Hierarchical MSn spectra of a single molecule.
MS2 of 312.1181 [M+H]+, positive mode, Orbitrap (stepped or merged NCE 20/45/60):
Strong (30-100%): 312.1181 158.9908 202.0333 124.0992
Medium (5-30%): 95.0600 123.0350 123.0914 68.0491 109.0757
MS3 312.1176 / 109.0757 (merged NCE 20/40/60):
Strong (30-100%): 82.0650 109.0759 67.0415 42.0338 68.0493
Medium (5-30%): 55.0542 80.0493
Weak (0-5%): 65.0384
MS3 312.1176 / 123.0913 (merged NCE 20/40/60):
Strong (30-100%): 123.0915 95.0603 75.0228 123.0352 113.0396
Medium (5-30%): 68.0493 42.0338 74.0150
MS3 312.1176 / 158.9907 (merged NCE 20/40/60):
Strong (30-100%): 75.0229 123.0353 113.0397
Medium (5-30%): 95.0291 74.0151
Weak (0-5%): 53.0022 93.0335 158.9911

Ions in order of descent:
C14H19FN3O2S+, minus C8H10FNO2S gives C6H9N2+
C14H19FN3O2S+, minus C7H8FNO2S gives C7H11N2+
C14H19FN3O2S+, minus C8H15N3 gives C6H4FO2S+
Formula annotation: C14H18FN3O2S. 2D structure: CCn1cc(CN(C)S(=O)(=O)c2ccc(F)cc2)c(C)n1.
